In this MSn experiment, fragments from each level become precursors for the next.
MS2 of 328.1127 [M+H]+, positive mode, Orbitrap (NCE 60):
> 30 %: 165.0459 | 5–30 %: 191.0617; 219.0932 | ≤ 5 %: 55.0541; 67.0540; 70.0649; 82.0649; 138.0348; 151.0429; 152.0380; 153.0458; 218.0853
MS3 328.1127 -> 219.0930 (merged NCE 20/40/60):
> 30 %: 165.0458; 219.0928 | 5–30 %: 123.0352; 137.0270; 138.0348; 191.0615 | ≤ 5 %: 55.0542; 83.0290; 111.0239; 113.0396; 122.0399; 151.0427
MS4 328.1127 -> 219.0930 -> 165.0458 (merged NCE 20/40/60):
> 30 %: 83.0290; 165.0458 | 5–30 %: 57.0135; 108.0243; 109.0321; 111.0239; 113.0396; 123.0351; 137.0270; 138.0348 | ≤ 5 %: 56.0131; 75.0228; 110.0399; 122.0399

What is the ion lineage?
C14H19FN3O3S+ -(C2H7NO2S)-> C12H12FN2O+ -(C4H6)-> C8H6FN2O+
Write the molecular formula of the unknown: C14H18FN3O3S
Translate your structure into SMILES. CN(C1CCN(c2nc3ccc(F)cc3o2)CC1)S(C)(=O)=O
